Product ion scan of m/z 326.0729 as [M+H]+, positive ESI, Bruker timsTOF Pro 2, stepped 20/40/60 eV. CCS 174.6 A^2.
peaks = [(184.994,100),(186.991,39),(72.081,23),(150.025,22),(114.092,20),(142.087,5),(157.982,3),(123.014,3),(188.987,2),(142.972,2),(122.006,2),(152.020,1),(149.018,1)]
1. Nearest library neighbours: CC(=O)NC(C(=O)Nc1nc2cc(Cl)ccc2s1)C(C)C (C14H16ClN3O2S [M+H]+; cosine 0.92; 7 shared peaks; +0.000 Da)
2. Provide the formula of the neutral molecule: C14H16ClN3O2S
3. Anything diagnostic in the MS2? 72.081 = valine immonium
4. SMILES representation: CC(=O)NC(C(=O)Nc1nc2ccc(Cl)cc2s1)C(C)C
